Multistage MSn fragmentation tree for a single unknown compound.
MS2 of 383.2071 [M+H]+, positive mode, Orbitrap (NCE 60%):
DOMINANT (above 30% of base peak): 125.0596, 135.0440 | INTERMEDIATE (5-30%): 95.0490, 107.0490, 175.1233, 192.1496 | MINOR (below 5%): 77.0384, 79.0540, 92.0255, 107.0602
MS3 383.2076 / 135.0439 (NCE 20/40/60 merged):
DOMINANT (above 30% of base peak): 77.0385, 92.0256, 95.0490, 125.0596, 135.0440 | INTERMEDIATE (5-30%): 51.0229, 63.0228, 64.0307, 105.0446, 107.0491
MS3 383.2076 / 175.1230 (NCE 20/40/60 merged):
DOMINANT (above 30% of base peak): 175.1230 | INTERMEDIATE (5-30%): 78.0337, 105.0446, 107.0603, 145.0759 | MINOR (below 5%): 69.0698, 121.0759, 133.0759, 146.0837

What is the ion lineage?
C21H27N4O3+, minus C13H20N4O gives C8H7O2+
C21H27N4O3+, minus C10H12N2O3 gives C11H15N2+
Q: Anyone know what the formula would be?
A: C21H26N4O3
Q: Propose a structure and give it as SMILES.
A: COc1cccc(C(=O)NCC(=O)NCC2CCN(c3ccncc3)CC2)c1
